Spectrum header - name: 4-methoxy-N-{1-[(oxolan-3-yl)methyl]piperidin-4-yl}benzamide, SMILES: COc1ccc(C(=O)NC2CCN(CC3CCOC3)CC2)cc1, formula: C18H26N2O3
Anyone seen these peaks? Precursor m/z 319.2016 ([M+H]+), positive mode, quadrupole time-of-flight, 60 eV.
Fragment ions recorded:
# mass	Rel. Int.	Ion
70.065	3	C4H8N+
77.039	73	C6H5+
79.054	5	C6H7+
92.026	31	C6H4O+
98.097	9	C6H12N+
107.050	36	C7H7O+
135.045	100	C8H7O2+
Collision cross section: 180.7
